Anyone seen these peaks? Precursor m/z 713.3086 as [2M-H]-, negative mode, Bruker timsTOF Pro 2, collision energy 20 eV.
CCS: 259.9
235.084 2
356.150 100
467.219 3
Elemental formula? C20H23NO5
Formula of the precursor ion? C40H45N2O10-
Interpreted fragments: 356.150 C20H22NO5-
Sum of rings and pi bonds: 10
